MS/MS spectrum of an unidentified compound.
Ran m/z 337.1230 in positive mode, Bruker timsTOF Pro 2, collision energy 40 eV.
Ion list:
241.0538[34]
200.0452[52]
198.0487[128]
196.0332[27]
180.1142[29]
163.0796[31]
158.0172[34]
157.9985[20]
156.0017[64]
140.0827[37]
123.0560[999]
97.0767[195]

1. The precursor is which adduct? [M+H]+
2. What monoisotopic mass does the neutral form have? 336.1153
3. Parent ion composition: C16H19ClFN4O+
4. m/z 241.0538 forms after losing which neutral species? C5H8N2
5. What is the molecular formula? C16H18ClFN4O
6. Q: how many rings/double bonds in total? 9
7. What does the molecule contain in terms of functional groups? amide; aniline nitrogen; benzene ring; pyrrolidine; pyrazole; aryl fluoride; aryl chloride
8. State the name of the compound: N-[1-(4-chloro-3-fluorophenyl)pyrrolidin-3-yl]-1,3-dimethyl-1H-pyrazole-5-carboxamide
9. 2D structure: Cc1cc(C(=O)NC2CCN(c3ccc(Cl)c(F)c3)C2)n(C)n1
